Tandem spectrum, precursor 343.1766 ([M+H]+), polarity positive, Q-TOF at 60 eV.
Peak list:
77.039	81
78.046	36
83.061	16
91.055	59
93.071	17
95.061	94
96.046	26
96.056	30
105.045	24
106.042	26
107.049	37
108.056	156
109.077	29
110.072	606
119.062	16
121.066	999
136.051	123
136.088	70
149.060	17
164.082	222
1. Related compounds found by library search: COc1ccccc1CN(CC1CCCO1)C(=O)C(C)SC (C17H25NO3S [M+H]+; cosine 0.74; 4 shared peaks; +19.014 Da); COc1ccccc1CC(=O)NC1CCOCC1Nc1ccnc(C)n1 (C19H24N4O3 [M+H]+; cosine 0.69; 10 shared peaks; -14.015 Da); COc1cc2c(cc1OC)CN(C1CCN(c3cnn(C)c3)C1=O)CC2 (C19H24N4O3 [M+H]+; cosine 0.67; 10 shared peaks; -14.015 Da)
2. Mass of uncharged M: 342.1692
3. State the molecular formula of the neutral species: C18H22N4O3
4. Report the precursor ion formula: C18H23N4O3+
5. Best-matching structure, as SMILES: COc1ccc(CCC(=O)NC2CCN(c3cnn(C)c3)C2=O)cc1
